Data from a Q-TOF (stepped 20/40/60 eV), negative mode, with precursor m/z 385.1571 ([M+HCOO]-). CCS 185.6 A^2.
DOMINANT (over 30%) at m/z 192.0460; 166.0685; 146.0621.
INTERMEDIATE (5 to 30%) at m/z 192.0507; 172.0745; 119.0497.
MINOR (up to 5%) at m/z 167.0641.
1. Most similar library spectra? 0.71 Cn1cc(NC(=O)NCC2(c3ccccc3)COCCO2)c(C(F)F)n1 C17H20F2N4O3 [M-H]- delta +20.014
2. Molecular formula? C17H22F2N2O3
3. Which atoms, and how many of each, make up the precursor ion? C18H23F2N2O5-
4. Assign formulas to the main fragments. 166.0685 C6H10F2NO2-, 146.0621 C6H9FNO2-, 119.0497 C8H7O-
5. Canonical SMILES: FC(C)(F)CCNC(=O)C1OCC(=O)N(CC)C1c1ccccc1
